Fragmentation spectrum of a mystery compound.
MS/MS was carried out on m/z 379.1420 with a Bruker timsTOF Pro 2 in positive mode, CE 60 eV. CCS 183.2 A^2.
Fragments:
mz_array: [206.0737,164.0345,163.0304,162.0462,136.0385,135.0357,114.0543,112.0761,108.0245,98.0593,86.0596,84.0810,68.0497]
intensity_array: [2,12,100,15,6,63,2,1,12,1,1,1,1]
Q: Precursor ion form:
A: [M+H]+
Q: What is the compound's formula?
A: C17H19FN4O5
Q: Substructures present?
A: carboxylic acid; amide; benzene ring; morpholine; imidazole; aryl fluoride
Q: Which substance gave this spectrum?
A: 2-(N-{[4-(6-fluoro-1H-1,3-benzodiazole-4-carbonyl)morpholin-2-yl]methyl}acetamido)acetic acid
Q: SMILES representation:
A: CC(=O)N(CC(=O)O)CC1CN(C(=O)c2cc(F)cc3[nH]cnc23)CCO1
